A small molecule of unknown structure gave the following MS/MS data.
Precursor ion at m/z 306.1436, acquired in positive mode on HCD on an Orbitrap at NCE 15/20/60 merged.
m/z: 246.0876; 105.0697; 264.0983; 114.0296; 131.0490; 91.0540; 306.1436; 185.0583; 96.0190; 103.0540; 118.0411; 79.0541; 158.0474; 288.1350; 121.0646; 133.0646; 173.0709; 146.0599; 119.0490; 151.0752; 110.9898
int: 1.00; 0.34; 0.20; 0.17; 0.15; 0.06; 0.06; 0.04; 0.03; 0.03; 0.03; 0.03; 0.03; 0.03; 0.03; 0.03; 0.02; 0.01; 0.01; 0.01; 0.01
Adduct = [M+H]+
Formula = C15H19N3O4
Smiles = COc1ccccc1C(O)Cn1cnc(C(=O)OC(C)C)n1
